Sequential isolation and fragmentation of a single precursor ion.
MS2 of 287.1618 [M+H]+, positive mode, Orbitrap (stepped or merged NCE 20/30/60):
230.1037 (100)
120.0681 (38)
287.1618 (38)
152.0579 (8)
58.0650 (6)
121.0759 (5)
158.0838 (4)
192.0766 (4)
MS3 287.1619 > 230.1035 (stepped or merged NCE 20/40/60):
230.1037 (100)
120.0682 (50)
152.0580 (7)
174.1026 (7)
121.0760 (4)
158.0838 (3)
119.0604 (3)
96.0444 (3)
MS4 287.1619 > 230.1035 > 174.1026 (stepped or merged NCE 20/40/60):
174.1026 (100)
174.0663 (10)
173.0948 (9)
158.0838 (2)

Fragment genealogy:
C14H19N6O+ -(C3H7N)-> C11H12N5O+ -(CN2O)-> C10H12N3+
formula: C14H18N6O
smiles: CN1CCN(c2cc(C(=O)Nc3cn[nH]c3)ccn2)CC1
